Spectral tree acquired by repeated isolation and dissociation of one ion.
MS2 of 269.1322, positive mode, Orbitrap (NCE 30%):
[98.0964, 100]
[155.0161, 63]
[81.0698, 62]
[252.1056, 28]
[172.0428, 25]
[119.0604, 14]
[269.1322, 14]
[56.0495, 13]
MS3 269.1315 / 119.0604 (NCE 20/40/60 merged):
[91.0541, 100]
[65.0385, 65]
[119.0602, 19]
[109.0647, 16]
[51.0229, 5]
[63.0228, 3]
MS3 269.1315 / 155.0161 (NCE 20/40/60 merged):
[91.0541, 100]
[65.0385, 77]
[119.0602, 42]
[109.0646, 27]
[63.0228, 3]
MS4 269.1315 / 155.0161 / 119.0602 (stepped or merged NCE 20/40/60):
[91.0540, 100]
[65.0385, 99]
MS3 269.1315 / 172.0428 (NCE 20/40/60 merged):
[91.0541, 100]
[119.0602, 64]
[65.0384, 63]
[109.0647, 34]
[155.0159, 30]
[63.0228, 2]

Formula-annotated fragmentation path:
C13H21N2O2S+, minus C6H14N2 gives C7H7O2S+
C13H21N2O2S+, minus C6H11N gives C7H10NO2S+
Adduct: [M+H]+
Formula: C13H20N2O2S
Smiles: Cc1ccc(S(=O)(=O)NC2CCCCC2N)cc1
